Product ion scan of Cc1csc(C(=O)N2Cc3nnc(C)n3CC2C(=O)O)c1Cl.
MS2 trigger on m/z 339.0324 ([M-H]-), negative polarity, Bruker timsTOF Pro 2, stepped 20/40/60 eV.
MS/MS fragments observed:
strong, over 30%: 130.9730; 199.9942. medium, 5 to 30%: 163.0624; 295.0426. weak, up to 5%: 339.0325.
CCS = 176.8
